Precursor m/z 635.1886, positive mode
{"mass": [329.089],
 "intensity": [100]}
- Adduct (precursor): [2M+Na]+
- Give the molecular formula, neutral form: C13H14F4N2O2
- Write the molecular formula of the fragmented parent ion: C26H28F8N4NaO4+
- Instrument: Bruker timsTOF Pro 2
- Collision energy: 20 eV
- Collision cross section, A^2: 225.2
